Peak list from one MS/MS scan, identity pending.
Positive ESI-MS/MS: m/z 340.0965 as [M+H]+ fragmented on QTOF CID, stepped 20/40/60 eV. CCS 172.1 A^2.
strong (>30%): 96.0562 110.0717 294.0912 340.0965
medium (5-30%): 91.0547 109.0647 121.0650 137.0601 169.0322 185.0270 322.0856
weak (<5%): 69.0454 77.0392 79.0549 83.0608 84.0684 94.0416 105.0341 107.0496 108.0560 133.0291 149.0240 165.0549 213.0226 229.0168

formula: C14H17N3O5S
smiles: CCn1cc(NS(=O)(=O)c2ccc(OC)c(CC(=O)O)c2)cn1
name: 2-{5-[(1-ethyl-1H-pyrazol-4-yl)sulfamoyl]-2-methoxyphenyl}acetic acid
